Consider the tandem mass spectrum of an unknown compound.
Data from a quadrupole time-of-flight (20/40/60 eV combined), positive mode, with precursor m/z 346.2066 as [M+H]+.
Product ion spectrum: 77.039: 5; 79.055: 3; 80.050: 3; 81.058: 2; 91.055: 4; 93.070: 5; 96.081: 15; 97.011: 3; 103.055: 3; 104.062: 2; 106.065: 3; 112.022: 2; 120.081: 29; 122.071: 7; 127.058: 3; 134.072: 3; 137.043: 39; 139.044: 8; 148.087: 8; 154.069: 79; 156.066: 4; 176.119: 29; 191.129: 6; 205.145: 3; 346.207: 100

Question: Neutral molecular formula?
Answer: C18H27N5S
Question: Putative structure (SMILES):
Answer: Cc1ccc(N2CCCC(NCc3cnc(C(C)(C)C)s3)C2)nn1
